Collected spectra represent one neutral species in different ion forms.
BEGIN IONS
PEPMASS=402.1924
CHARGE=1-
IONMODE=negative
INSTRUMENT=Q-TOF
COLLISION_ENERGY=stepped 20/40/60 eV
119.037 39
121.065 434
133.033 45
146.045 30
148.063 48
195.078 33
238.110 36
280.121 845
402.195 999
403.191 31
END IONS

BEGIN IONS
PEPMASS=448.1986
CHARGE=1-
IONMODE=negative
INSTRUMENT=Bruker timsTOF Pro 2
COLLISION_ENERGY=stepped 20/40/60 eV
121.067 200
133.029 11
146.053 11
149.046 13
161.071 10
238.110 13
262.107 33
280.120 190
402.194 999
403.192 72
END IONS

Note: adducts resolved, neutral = 403.1997 from 402.1924 as [M-H]-, 403.2004 from 448.1986 as [M+HCOO]-.
1. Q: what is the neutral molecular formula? C23H25N5O2
2. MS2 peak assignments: from the [M-H]- precursor, 280.121 C15H14N5O-; 238.110 C13H12N5-; 148.063 C6H6N5-; 121.065 C8H9O-; 119.037 C5H3N4-
3. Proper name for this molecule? 1-[6-(benzylamino)-9H-purin-9-yl]-3-(2,5-dimethylphenoxy)propan-2-ol
4. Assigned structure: N(Cc1ccccc1)c1ncnc2c1ncn2CC(O)COc1cc(C)ccc1C
